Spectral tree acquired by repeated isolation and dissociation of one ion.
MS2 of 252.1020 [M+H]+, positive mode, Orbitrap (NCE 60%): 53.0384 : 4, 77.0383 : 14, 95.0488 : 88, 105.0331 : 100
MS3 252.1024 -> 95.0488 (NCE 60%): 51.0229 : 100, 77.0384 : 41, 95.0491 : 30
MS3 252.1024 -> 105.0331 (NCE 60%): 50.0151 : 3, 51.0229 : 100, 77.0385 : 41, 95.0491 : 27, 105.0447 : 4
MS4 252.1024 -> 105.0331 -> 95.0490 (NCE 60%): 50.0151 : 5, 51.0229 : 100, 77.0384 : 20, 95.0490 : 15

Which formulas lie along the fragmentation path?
C16H14NO2+ -(C9H9NO)-> C7H5O+
formula	C16H13NO2
class	Indoles and derivatives / Benzoylindoles
smiles	COc1ccc2[nH]c(C(=O)c3ccccc3)cc2c1
